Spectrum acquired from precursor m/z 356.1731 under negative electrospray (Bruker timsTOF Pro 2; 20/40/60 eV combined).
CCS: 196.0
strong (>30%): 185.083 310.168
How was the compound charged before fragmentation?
[M+HCOO]-
Determine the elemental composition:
C17H21N5O
Which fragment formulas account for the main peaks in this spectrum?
310.168 C17H20N5O-, 185.083 C10H9N4-
Structure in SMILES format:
Cc1cc(NCC2CCN(C)C(=O)C2)nc(-c2ccccn2)n1
